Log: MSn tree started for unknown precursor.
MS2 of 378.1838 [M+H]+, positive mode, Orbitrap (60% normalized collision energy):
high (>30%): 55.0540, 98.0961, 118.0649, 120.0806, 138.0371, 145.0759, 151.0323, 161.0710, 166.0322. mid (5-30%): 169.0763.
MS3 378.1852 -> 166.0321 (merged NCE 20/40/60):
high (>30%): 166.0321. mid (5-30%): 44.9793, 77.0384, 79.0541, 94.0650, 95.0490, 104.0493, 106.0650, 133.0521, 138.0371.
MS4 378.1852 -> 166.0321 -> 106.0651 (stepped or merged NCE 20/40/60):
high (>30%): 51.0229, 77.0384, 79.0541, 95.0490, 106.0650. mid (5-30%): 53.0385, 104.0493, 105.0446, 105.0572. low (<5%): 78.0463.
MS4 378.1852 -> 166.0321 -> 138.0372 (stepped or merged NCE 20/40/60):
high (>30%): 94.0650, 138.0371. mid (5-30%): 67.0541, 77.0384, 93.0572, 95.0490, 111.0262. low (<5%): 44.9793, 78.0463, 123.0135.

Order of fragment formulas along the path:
C19H28N3O3S+ -(C11H20N2O2)-> C8H8NOS+ -(COS)-> C7H8N+
C19H28N3O3S+ -(C11H20N2O2)-> C8H8NOS+ -(CO)-> C7H8NS+
Formula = C19H27N3O3S
Smiles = CCCCN1N=C(C(=O)N2CCCCCC2)S(=O)(=O)c2ccc(C)cc21
Name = 1-AZEPANYL(1-BUTYL-7-METHYL-4,4-DIOXIDO-1H-4,1,2-BENZOTHIADIAZIN-3-YL)METHANONE
